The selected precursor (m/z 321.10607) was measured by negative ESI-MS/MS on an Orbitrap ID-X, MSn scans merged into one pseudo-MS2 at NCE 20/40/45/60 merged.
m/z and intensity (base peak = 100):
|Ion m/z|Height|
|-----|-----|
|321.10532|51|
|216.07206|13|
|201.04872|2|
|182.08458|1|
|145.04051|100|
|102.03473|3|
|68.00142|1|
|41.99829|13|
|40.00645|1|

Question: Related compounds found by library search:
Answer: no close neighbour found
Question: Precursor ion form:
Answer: [M-H]-
Question: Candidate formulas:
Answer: C18H20ClFO2 (-0.7 ppm), C19H18N2OS (-2.0 ppm), C13H23ClN2O3S (+4.8 ppm); 30 CHNOPSFCl formulas within 5 ppm
Question: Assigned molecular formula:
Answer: C19H18N2OS
Question: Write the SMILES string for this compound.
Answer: Cc1cc(C)c(-c2csc(NC(=O)c3ccccc3)n2)c(C)c1
Question: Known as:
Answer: INH6
